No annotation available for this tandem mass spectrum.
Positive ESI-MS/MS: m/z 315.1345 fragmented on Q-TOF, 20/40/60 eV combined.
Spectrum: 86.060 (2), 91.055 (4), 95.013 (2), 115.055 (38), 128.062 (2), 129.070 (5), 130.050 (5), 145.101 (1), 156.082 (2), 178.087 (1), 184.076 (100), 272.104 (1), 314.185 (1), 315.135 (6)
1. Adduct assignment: [M+H]+
2. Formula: C17H18N2O4
3. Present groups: carboxylic acid; amide; benzene ring; morpholine
4. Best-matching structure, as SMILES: O=C(c1ccc(-c2ccccc2)n1C)N1CCOC(C(=O)O)C1
